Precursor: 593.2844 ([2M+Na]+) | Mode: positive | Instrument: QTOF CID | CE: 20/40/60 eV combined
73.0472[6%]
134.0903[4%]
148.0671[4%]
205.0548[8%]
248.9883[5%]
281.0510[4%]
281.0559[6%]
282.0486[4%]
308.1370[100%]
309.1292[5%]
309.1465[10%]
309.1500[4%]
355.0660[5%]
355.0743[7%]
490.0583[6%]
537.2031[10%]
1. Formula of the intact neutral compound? C16H19N3O2
2. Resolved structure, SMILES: CCn1cc(NC(=O)CC2CCOc3ccccc32)cn1
